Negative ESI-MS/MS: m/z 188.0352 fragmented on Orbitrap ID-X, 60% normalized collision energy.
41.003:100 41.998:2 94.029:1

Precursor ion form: [M-H]-. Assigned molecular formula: C10H7NO3. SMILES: O=C(O)c1cc(-c2ccccc2)no1.
